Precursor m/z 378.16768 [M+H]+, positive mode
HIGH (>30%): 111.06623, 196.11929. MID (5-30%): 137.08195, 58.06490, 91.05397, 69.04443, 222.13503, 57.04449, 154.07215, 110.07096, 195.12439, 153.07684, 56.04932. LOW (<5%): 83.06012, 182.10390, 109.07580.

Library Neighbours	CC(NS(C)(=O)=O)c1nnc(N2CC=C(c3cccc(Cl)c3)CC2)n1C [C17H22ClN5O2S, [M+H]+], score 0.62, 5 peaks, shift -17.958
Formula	C18H24ClN5O2
Fragments	222.13503 C10H16N5O+, 196.11929 C8H14N5O+, 195.12439 C9H15N4O+, 154.07215 C5H8N5O+, 137.08195 C6H9N4+, 111.06623 C4H7N4+, 91.05397 C7H7+, 58.06490 C3H8N+
Smiles	CC(C)NC(=O)c1nnc(N2CCC(Oc3ccccc3Cl)CC2)n1C
Instrument	Orbitrap ID-X
Collision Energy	NCE 60
